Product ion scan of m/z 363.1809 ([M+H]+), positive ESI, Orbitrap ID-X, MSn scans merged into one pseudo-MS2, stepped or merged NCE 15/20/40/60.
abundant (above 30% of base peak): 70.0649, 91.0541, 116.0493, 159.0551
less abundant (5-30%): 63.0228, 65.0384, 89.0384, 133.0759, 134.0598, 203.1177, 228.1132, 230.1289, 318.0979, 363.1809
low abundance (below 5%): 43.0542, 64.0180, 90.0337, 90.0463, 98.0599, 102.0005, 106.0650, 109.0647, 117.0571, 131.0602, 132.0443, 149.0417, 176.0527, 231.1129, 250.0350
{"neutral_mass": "362.1743", "precursor_ion": "C21H23N4O2+", "formula": "C21H22N4O2", "rdbe": "13", "groups": "urea, benzene ring, pyrrolidine", "name": "N-(4-methylphenyl)-2-[3-(2-methylphenyl)-1,2,4-oxadiazol-5-yl]pyrrolidine-1-carboxamide", "smiles": "Cc1ccc(NC(=O)N2CCCC2c2nc(-c3ccccc3C)no2)cc1"}
